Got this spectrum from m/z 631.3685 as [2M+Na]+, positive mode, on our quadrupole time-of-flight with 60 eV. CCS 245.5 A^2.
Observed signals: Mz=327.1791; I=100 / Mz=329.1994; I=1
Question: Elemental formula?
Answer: C16H24N4O2
Question: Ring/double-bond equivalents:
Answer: 7
